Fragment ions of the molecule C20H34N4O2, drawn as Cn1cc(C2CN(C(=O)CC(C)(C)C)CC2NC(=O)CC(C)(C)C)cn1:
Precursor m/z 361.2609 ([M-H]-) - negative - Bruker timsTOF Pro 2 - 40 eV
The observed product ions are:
+++ above 30% of base peak: 263.189	114.093	155.118 | ++ 5-30%: 361.257	165.115	253.191	148.087 | + below 5%: 107.061
CCS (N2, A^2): 202.0
